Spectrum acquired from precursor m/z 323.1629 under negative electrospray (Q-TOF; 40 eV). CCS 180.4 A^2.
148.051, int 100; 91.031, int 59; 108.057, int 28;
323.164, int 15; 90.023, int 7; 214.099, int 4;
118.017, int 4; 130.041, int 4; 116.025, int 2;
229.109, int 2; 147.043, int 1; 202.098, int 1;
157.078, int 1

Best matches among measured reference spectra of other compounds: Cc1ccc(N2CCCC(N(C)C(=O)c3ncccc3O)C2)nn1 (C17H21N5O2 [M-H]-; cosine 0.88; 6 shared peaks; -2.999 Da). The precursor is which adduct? [M-H]-. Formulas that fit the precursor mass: C19H23F3O (+0.2 ppm), C17H20N6O (+1.0 ppm), C17H28N2S2 (+2.4 ppm), C15H30FO2PS (+4.2 ppm); 34 CHNOPSFCl formulas within 10 ppm. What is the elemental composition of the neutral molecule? C17H20N6O. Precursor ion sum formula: C17H19N6O-. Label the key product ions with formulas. 148.051 C7H6N3O-; 108.057 C5H6N3-; 91.031 C5H3N2-. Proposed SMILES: Cc1ccc(N2CCCC(N(C)C(=O)c3cc(C#N)c[nH]3)C2)nn1.
